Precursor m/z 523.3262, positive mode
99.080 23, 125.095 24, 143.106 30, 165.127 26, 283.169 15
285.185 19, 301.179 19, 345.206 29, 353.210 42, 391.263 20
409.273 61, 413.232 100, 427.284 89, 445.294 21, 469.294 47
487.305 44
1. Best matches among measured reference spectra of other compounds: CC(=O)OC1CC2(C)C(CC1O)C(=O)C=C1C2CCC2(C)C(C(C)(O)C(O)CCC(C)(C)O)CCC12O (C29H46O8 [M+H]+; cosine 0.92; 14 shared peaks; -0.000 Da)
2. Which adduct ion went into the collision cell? [M+H]+
3. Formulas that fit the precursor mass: C23H44F6N4S (-0.3 ppm), C29H46O8 (-0.7 ppm), C19H43F4N8O2P (+1.2 ppm), C25H45ClF6N2 (+2.6 ppm), C26H46N6OS2 (+2.8 ppm); 70 CHNOPSFCl formulas within 5 ppm
4. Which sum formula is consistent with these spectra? C29H46O8
5. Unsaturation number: 7
6. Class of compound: Lipids and lipid-like molecules / Steroids and steroid derivatives
7. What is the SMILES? CC(=O)OC1CC2C(=O)C=C3C(CCC4(C)C(C(C)(O)C(O)CCC(C)(C)O)CCC34O)C2(C)CC1O
8. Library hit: 3-O-Acetyl-20-hydroxyecdysone
9. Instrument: Orbitrap ID-X
10. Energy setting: NCE 20
